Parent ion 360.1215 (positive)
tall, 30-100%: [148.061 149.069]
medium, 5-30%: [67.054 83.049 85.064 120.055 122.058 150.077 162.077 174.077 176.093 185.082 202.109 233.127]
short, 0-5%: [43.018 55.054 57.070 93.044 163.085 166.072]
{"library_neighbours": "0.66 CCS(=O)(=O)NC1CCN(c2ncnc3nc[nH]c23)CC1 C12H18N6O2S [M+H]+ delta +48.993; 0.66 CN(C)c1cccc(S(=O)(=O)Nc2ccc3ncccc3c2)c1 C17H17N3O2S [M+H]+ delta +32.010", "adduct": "[M+H]+", "neutral_mass": "359.1149", "candidate_formulas": "C15H14FN7O3 (0.0 ppm), C17H18ClN5O2 (-1.9 ppm), C10H23ClFN7S2 (+3.7 ppm), C14H27ClFNO2S2 (-3.8 ppm), C22H17NO4 (-4.3 ppm); 46 CHNOPSFCl formulas within 5 ppm", "formula": "C17H18ClN5O2", "fragments": "202.109 C10H12N5+, 162.077 C7H8N5+, 150.077 C6H8N5+, 149.069 C6H7N5+, 148.061 C6H6N5+", "class": "Organoheterocyclic compounds > Pyrazolopyrimidines > Pyrazolo3,4-dpyrimidines", "groups": "benzene ring; pyrazole; pyrimidine; aryl chloride", "smiles": "Nc1ncnc2c1c(COc1cccc(Cl)c1)nn2C1CCOCC1", "instrument": "Orbitrap ID-X", "collision_energy": "60% (normalized)"}
